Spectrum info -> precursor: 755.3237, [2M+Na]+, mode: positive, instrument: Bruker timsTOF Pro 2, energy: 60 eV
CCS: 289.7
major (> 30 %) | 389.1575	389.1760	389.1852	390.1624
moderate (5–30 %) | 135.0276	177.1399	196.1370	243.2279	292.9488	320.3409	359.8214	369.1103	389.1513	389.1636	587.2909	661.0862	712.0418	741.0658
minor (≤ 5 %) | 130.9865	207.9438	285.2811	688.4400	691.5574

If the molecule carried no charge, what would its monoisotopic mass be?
366.1667
From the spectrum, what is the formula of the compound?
C18H21F3N4O
Give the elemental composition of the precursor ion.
C36H42F6N8NaO2+
Equivalents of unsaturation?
9
Molecular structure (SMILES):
Cc1c(C(=O)N2CCN(Cc3ccc(C(F)(F)F)cc3)CC2)cnn1C
Chemical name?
1-(1,5-dimethyl-1H-pyrazole-4-carbonyl)-4-{[4-(trifluoromethyl)phenyl]methyl}piperazine
